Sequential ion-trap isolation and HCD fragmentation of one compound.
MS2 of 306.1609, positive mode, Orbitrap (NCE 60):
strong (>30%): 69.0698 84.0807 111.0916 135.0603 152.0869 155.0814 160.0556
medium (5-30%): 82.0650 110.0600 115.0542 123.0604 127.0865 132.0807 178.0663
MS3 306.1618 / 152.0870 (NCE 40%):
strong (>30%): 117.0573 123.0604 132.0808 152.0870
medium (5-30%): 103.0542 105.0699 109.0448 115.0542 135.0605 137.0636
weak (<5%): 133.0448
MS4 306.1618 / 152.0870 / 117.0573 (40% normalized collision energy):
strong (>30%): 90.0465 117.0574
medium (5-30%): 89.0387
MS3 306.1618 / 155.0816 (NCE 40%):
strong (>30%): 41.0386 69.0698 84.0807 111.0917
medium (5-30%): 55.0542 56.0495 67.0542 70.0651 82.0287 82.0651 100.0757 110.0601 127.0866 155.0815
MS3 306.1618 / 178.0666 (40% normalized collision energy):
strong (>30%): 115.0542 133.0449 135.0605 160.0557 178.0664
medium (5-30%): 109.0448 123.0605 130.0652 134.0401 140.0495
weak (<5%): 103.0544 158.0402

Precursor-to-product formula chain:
C16H21FN3O2+, minus C7H10N2O2 gives C9H11FN+, minus CH4F gives C8H7N+
C16H21FN3O2+, minus C9H10FN gives C7H11N2O2+
C16H21FN3O2+, minus C6H12N2O gives C10H9FNO+
Which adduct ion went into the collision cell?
[M+H]+
Formula:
C16H20FN3O2
Candidate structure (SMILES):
O=C1NCCCCC1NC(=O)N1CCc2c(F)cccc2C1
